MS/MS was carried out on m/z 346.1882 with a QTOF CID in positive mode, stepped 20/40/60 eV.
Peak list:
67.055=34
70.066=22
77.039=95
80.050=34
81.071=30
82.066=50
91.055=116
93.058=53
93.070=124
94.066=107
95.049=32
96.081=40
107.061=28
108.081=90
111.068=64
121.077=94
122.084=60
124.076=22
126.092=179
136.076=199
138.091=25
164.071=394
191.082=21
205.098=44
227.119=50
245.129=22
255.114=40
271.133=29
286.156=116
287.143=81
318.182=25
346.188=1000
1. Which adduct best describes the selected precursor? [M+H]+
2. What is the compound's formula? C17H23N5O3
3. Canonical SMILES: n1c(O)cc(C(=O)N2CC(OC)C(c3cn(C)nn3)C2)cc1C(C)C
